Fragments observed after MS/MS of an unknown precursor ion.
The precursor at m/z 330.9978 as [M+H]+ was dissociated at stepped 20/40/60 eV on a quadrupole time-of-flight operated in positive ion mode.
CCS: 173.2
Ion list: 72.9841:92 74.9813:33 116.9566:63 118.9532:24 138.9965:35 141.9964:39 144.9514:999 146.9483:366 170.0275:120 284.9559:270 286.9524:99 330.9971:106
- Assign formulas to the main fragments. 284.9559 C10H6ClN2O2S2+; 170.0275 C7H8NO2S+; 144.9514 C5H2ClOS+; 141.9964 C5H4NO2S+; 116.9566 C4H2ClS+
- Losses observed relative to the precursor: C2H6O (ethanol) to 284.9559
- Which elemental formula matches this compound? C12H11ClN2O3S2
- Detected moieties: ester; amide; thiophene; thiazole; aryl chloride
- What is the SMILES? CCOC(=O)c1csc(CNC(=O)c2ccc(Cl)s2)n1
